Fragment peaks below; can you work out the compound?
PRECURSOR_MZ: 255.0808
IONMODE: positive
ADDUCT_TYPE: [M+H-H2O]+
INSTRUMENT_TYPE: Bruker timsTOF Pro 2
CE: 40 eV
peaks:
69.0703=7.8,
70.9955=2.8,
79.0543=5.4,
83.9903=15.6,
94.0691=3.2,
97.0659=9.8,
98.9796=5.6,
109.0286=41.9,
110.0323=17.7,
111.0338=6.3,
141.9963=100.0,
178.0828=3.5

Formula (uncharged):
C11H16N2O4S
Rings/DBs:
5
Tentative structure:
CCCC(CNC(=O)c1cc(OC)ns1)C(=O)O
